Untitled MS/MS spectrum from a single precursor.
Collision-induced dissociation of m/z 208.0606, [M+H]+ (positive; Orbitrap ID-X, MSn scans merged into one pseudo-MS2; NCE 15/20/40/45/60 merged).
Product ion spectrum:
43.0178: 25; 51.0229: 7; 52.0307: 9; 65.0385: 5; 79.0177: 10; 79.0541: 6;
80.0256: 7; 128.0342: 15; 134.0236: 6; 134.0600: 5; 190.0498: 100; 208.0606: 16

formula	C10H9NO4
smiles	Cc1cc(-c2oc(C)cc2C(=O)O)no1
